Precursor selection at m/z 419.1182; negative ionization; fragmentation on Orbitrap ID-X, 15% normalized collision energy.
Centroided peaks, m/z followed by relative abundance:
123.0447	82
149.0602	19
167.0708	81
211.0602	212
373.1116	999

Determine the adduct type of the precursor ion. [M+HCOO]-
Which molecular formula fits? C16H22O10
How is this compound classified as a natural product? Terpenoids > Monoterpenoids > Iridoids monoterpenoids
SMILES: C12C(CO)=CCC1C(C(=O)O)=COC2OC1OC(CO)C(O)C(O)C1O
Compound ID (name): Geniposidic acid
